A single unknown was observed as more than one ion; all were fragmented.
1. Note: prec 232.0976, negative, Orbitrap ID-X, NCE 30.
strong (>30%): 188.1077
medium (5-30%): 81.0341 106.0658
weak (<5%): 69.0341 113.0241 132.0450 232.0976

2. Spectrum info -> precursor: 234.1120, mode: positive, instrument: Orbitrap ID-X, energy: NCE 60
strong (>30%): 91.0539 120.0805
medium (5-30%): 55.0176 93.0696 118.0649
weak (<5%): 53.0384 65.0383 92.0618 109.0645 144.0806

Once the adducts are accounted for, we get 233.1049 from 232.0976 as [M-H]-, 233.1047 from 234.1120 as [M+H]+.
{"formula": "C13H15NO3", "fragments": "from the [M-H]- precursor, 188.1077 C12H14NO-; 106.0658 C7H8N-; 81.0341 C5H5O-", "smiles": "Cc1ccccc1N1CC(C(=O)O)CCC1=O"}
